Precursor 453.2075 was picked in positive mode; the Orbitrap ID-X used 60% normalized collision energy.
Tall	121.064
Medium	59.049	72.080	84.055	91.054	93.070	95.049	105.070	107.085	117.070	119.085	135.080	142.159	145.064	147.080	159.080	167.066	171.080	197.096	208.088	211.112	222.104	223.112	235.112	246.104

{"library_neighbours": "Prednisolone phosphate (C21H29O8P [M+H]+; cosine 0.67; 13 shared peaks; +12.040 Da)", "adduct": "[M+H]+", "neutral_mass": "452.2010", "candidate_formulas": "C19H30F6O5 (+1.1 ppm), C28H33FS2 (-1.2 ppm), C24H30F2O6 (-1.8 ppm), C18H28F4N6OS (+4.6 ppm); 97 CHNOPSFCl formulas within 5 ppm", "formula": "C24H30F2O6", "fragments": "167.066 C10H9F2+; 121.064 C8H9O+; 119.085 C9H11+", "groups": "ketone; alcohol; steroid-type tetracycle", "smiles": "CC1(C)OC2CC3C4CC(F)C5=CC(=O)C=CC5(C)C4(F)C(O)CC3(C)C2(C(=O)CO)O1", "name": "Fluocinolone acetonide"}
